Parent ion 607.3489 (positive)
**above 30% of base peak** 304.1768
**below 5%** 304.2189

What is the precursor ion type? [2M+H]+
Enter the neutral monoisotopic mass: 303.1695
Provide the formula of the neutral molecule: C15H21N5O2
Elemental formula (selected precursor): C30H43N10O4+
Exercise: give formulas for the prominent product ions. 304.1768 C15H22N5O2+
Which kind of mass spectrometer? Bruker timsTOF Pro 2
Energy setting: 40 eV
Collision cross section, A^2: 232.6
